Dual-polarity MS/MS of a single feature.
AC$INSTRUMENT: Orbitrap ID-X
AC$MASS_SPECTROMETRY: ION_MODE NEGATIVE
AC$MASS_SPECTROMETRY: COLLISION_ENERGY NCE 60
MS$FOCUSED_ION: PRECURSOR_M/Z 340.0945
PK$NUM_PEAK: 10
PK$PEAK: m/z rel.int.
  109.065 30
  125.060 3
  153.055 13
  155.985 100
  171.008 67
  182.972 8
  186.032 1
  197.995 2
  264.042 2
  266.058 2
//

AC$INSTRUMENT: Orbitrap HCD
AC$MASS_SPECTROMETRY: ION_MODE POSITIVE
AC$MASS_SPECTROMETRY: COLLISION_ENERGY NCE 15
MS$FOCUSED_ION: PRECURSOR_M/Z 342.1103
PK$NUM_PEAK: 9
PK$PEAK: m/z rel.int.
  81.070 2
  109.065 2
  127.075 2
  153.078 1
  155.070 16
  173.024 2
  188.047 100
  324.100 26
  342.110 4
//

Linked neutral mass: 341.1018 from 340.0945 as [M-H]-, 341.1030 from 342.1103 as [M+H]+
Question: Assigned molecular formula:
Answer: C16H20ClNO5
Question: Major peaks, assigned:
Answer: from the [M-H]- precursor, 153.055 C8H9O3-; 109.065 C7H9O-
Question: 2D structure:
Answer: COc1cc(NC(=O)C2CCCCC2C(=O)O)c(OC)cc1Cl
